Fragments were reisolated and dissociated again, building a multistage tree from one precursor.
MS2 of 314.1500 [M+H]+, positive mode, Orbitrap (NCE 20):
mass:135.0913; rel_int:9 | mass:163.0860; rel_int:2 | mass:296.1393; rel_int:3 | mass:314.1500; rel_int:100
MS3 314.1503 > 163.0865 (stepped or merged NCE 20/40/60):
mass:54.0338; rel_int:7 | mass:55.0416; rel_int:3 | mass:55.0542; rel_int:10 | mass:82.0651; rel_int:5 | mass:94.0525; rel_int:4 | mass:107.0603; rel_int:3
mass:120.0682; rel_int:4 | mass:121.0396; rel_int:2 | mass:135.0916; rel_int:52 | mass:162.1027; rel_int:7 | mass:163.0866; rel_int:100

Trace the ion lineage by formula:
C17H20N3O3+ -(C8H9NO2)-> C9H11N2O+
1. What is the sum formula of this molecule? C17H19N3O3
2. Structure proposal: C(NC(=O)Cc1cn2c(n1)CCCC2)c1ccc(C(=O)O)cc1
3. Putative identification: 4-[(2-{5H,6H,7H,8H-imidazo[1,2-a]pyridin-2-yl}acetamido)methyl]benzoic acid
